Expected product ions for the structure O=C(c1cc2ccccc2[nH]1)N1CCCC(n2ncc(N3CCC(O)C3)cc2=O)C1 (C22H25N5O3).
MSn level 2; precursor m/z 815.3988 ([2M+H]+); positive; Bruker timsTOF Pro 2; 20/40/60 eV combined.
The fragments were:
# m/z	Rel. Int.
265.1666	27
291.1448	6
408.2039	100
